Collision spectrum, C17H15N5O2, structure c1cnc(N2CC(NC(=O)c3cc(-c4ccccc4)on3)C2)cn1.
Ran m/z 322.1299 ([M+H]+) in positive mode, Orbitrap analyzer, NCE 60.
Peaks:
high (30-100%): 108.0553 134.0710 177.0771. mid (5-30%): 107.0600 105.0331 97.0392 81.0443 120.0553 190.0499 95.0487. low (0-5%): 135.0550 133.0632.
